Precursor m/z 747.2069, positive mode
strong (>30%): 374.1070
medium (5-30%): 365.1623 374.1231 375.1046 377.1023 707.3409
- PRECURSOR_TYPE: [2M+H]+
- Determine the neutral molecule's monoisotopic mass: 373.1009
- Best-fit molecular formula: C17H16FN5O2S
- Which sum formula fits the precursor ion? C34H33F2N10O4S2+
- Number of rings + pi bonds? 12
- Which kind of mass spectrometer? Bruker timsTOF Pro 2
- Which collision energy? 20 eV
- CCS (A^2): 254.5
